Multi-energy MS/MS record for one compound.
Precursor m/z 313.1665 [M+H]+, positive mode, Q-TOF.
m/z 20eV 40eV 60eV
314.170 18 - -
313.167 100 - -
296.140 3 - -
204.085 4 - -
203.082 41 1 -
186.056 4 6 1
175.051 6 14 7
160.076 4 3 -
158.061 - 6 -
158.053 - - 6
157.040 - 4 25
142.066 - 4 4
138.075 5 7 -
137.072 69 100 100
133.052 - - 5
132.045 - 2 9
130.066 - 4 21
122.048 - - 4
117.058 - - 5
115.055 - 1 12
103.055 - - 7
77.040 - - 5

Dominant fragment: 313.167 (C17H21N4O2+) at low energy, 137.072 (C7H9N2O+) at high energy.
Q: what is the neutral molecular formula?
C17H20N4O2
Proposed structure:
Cc1nn(C)c(C)c1C(=O)N1CCCc2c(C(N)=O)cccc21
